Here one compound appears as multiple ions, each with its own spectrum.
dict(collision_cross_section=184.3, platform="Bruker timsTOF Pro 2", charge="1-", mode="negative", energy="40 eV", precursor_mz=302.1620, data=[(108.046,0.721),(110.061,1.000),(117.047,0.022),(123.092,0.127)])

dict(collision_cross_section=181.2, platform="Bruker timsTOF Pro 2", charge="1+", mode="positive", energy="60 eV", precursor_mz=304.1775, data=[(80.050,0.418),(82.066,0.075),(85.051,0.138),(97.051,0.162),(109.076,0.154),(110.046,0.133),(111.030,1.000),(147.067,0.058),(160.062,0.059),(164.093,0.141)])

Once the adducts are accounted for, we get 303.1693 from 302.1620 as [M-H]-, 303.1702 from 304.1775 as [M+H]+.
Proposed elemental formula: C15H21N5O2. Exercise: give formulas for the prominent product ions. from the [M-H]- precursor, 110.061 C6H8NO-, 108.046 C6H6NO-. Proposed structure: N#CC1(C(=O)Nc2ncn(C3CCCCC3)n2)CCOCC1.
